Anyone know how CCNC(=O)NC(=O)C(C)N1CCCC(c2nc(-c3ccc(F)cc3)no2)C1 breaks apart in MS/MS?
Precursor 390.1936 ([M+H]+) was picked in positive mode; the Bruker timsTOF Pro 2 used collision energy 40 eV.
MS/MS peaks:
# > 30 %
110.097 [C7H12N+], 138.092, 181.098, 274.135 [C15H17FN3O+]
# 5–30 %
153.103, 163.068 [C9H8FN2+]
# ≤ 5 %
113.072 [C5H9N2O+], 143.083 [C6H11N2O2+]
CCS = 202.2
